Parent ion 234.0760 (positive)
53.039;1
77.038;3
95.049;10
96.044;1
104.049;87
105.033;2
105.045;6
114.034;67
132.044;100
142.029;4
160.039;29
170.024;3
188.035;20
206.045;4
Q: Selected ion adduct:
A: [M+H]+
Q: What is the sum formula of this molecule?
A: C12H11NO4
Q: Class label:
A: Quinolines and derivatives / Quinolones and derivatives
Q: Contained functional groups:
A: ester, lactam, ketone, benzene ring
Q: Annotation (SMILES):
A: CCOC(=O)C1C(=O)C(=O)Nc2ccccc21
Q: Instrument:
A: Orbitrap ID-X
Q: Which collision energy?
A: 60% (normalized)
